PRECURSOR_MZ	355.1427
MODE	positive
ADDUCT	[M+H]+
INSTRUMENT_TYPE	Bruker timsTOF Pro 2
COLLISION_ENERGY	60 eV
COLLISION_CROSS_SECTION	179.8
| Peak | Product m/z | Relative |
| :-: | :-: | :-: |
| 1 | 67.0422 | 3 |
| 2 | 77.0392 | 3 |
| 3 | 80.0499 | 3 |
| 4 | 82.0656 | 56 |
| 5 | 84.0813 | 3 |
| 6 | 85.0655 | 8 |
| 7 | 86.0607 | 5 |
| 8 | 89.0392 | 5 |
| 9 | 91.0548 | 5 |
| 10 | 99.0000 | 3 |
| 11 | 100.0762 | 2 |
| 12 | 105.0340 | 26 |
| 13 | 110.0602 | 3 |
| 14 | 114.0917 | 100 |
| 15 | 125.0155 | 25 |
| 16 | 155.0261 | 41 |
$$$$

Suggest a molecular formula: C17H23ClN2O4. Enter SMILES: CNC(=O)C1(COC)CCCN1C(=O)Cc1cccc(OC)c1Cl. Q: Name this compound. 1-[2-(2-chloro-3-methoxyphenyl)acetyl]-2-(methoxymethyl)-N-methylpyrrolidine-2-carboxamide.
